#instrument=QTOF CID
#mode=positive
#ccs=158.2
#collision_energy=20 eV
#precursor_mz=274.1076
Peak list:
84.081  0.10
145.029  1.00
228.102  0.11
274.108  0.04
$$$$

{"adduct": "[M+H]+", "formula": "C15H15NO4", "neutral_losses": "CH2O2 (formic acid (or H2O + CO)) to 228.102", "diagnostic_ions": "84.081 = tetrahydropyridinium (piperidine type)", "smiles": "O=C(O)C1CCCCN1C(=O)c1coc2ccccc12"}
